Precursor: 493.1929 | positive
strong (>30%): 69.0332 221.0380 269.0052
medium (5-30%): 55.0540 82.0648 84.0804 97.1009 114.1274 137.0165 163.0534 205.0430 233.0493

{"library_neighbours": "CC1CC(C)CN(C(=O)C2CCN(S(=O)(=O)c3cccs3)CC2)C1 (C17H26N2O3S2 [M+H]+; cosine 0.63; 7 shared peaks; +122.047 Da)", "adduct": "[M+H]+", "candidate_formulas": "C23H32N4O4S2 (-1.8 ppm), C17H28F4N4O8 (+2.6 ppm), C18H35F2N2O7PS (-2.9 ppm), C17H29ClF4N6O4 (-3.8 ppm), C11H29F5N10O2S2 (+4.0 ppm); 169 CHNOPSFCl formulas within 5 ppm", "formula": "C23H32N4O4S2", "fragments": "269.0052 C10H9N2O3S2+; 205.0430 C10H9N2OS+; 137.0165 C6H5N2S+; 114.1274 C7H16N+; 97.1009 C7H13+; 82.0648 C5H8N+; 69.0332 C4H5O+; 55.0540 C4H7+", "smiles": "Cc1sc(-c2noc(C3CC3)n2)cc1S(=O)(=O)N1CCC(C(=O)NC2CCC(C)CC2)CC1", "instrument": "Orbitrap ID-X", "collision_energy": "NCE 60%"}
